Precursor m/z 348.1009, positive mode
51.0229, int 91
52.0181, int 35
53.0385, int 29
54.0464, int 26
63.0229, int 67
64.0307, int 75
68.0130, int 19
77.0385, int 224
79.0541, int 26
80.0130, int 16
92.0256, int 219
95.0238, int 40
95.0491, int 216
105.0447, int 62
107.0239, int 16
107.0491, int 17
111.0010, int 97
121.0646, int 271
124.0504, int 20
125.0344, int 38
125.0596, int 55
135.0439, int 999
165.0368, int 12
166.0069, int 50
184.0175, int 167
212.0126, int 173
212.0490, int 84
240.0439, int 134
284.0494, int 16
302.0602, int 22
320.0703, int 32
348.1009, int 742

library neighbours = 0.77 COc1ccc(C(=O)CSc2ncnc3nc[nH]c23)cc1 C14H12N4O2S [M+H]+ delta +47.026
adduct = [M+H]+
candidate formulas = C19H14ClN5 (-0.4 ppm), C16H17N3O4S (-1.0 ppm), C8H16ClF2N7O4 (+4.6 ppm); 43 CHNOPSFCl formulas within 5 ppm
formula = C16H17N3O4S
precursor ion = C16H18N3O4S+
fragments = 240.0439 C9H10N3O3S+; 212.0126 C7H6N3O3S+; 184.0175 C6H6N3O2S+; 135.0439 C8H7O2+; 121.0646 C8H9O+; 95.0491 C6H7O+; 92.0256 C6H4O+; 77.0385 C6H5+
diagnostic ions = 135.0439 = methylenedioxybenzyl or methoxybenzoyl, 77.0385 = phenyl
smiles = CCOC(=O)c1cnc(SCC(=O)c2ccc(OC)cc2)nc1N
instrument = Orbitrap ID-X, MSn scans merged into one pseudo-MS2
collision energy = NCE 20/30/40/60 merged
